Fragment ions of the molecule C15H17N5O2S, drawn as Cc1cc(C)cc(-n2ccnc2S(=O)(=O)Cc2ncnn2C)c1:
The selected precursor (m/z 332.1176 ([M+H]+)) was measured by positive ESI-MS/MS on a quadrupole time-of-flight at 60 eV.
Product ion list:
Strong at m/z 96.056, 130.066, 131.073, 173.108, 132.081, 144.082.
Medium at m/z 170.083, 169.077, 117.070, 143.073, 91.055, 156.070, 105.070, 160.077, 171.092, 203.064.
Ion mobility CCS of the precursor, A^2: 176.1
